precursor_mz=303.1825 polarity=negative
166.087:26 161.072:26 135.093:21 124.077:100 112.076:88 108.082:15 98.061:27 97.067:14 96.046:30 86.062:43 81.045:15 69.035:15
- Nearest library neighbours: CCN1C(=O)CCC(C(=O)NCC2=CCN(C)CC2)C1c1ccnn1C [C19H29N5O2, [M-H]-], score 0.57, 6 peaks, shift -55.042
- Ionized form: [M-H]-
- Formula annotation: C16H24N4O2
- Major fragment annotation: 124.077 C7H10NO-, 112.076 C6H10NO-, 98.061 C5H8NO-, 96.046 C5H6NO-, 86.062 C4H8NO-
- How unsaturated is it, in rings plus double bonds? 7
- Can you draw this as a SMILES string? O=C(NCC(=C)C)C1CCC(=O)N(CC)C1c1cnn(C)c1
- MS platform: Bruker timsTOF Pro 2
- Which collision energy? 40 eV
- CCS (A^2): 176.3
